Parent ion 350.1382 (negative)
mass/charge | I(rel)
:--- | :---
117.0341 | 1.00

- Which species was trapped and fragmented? [M-H]-
- Formula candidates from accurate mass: C21H21NO4 (-4.5 ppm), C11H25ClF3N5S (-4.7 ppm), C14H21N7O2S (-6.5 ppm); 61 CHNOPSFCl formulas within 10 ppm
- What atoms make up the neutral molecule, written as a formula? C21H21NO4
- Write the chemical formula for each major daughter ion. 117.0341 C8H5O-
- Any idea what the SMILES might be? Cc1cccc(C(C)C)c1NC(=O)COC(=O)c1cc2ccccc2o1
- Instrument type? Bruker timsTOF Pro 2
- Collision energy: 60 eV
- CCS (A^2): 199.0
